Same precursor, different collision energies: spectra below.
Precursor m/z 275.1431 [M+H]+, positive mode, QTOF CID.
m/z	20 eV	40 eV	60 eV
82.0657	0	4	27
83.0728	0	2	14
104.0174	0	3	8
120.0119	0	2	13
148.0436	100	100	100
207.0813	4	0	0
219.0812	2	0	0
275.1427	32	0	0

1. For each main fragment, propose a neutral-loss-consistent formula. 148.0436 C5H10NO2S+; 120.0119 C3H6NO2S+; 83.0728 C5H9N+; 82.0657 C5H8N+
2. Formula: C12H22N2O3S
3. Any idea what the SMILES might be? CN(C(=O)CN1CCS(=O)(=O)CC1)C1CC1(C)C
4. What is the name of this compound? N-(2,2-dimethylcyclopropyl)-2-(1,1-dioxo-1lambda6-thiomorpholin-4-yl)-N-methylacetamide
